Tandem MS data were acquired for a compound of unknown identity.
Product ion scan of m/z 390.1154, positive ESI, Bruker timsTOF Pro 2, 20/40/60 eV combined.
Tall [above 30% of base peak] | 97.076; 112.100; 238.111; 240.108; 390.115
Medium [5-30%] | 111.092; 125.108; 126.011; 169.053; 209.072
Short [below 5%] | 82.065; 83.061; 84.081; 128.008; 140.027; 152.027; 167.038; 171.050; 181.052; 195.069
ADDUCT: [M+H]+
NEUTRAL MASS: 389.1077
PRECURSOR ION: C18H21ClN5OS+
FRAGMENTS: 238.111 C12H17ClN3+; 126.011 C6H5ClN+; 112.100 C6H12N2+; 111.092 C6H11N2+; 97.076 C5H9N2+
FORMULA: C18H20ClN5OS
RDBE: 11
GROUPS: tertiary amine, pyridine, piperazine, thiophene, aryl chloride
SMILES: c1(Cl)cccnc1CN1CCN(C(C)c2nc(-c3cccs3)no2)CC1
